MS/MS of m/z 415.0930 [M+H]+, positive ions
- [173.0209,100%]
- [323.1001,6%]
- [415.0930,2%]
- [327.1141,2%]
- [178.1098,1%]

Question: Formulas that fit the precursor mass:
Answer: C24H18N2OS2 (-0.8 ppm), C18H17F3N2O4S (-0.9 ppm), C20H21ClF2O3S (-2.6 ppm), C26H19ClOS (+2.9 ppm); 140 CHNOPSFCl formulas within 5 ppm
Question: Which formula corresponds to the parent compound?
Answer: C18H17F3N2O4S
Question: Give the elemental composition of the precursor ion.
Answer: C18H18F3N2O4S+
Question: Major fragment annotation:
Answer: 323.1001 C16H14F3N2O2+; 173.0209 C8H4F3O+
Question: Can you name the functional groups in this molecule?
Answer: amide; methoxy; aniline nitrogen; sulfonamide; benzene ring; trifluoromethyl
Question: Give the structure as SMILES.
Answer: COc1ccc(N2CCCS2(=O)=O)cc1NC(=O)c1cccc(C(F)(F)F)c1
Question: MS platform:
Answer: Orbitrap ID-X
Question: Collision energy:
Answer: NCE 30
